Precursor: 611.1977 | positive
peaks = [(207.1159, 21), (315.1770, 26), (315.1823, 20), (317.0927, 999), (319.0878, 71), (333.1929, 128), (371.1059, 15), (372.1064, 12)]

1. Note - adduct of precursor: [2M+Na]+
2. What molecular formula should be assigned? C14H18N2O3S
3. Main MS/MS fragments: 317.0927 C14H18N2NaO3S+
4. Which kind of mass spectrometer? Bruker timsTOF Pro 2
5. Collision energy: 40 eV
6. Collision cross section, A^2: 242.1
